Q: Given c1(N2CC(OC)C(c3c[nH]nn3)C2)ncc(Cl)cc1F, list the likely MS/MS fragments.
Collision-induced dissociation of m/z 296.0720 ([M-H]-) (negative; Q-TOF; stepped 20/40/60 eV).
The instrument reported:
189.0222 [31%]
190.0196 [20%]
216.0339 [100%]
244.0395 [64%]
248.0601 [100%]
264.0460 [47%]
276.0658 [28%]
296.0729 [92%]
